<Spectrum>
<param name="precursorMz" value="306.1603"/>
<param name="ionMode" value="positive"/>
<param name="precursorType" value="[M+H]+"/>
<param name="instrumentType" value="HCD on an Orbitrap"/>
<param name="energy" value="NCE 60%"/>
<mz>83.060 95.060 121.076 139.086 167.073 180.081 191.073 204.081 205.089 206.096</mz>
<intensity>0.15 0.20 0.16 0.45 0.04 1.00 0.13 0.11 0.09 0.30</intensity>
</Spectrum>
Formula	C19H19N3O
Smiles	Cc1ccn(CC(O)Cn2c3ccccc3c3ccccc32)n1
